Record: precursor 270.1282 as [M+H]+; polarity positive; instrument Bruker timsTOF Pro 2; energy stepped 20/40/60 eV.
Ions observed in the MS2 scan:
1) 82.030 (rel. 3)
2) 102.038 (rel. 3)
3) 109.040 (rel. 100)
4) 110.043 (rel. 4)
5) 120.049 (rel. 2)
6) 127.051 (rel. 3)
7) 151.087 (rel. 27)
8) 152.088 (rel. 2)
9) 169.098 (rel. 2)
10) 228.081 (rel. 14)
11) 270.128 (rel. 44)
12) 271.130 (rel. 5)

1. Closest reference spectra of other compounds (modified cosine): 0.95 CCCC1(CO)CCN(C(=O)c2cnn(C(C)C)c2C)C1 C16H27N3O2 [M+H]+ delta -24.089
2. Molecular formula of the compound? C12H19N3O2S
3. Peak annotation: 228.081 C9H14N3O2S+; 151.087 C8H11N2O+; 109.040 C5H5N2O+
4. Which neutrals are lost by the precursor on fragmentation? C3H6 (propene) to 228.081
5. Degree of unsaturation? 5
6. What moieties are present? amide; pyrazole
7. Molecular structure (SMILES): Cc1c(C(=O)N2CCS(=O)CC2)cnn1C(C)C
